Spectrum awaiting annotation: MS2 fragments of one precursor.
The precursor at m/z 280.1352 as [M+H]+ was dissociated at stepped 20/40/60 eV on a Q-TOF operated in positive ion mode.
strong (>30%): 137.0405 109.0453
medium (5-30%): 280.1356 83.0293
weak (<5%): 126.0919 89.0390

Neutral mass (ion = [M+H]+): 280.1352 - 1.0073 = 279.1279 Da.
Accurate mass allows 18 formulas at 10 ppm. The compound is C15H18FNO3 (+3.1 ppm, 7 rings plus double bonds).
How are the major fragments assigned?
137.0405 C8H6FO+, loss of C7H13NO2
109.0453 C7H6F+, loss of C8H13NO3; fluorobenzyl
Portions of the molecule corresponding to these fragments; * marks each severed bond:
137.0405 *C(=O)c1cccc(F)c1C
109.0453 *c1cccc(F)c1C
Hence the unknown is Cc1c(F)cccc1C(=O)N1CCC(C(=O)O)C(C)C1, corresponding to C15H18FNO3.
